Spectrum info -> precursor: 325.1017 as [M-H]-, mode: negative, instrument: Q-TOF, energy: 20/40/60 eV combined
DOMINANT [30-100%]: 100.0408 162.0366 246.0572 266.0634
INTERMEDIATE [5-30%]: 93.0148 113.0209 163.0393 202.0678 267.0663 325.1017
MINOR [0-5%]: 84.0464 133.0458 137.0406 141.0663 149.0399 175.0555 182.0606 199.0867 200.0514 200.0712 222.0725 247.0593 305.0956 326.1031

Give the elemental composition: C15H16F2N2O4
Structure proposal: CC(=O)NC(CC(=O)NC1(C(=O)O)CC1)c1c(F)cccc1F
Name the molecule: 1-[3-(2,6-difluorophenyl)-3-acetamidopropanamido]cyclopropane-1-carboxylic acid
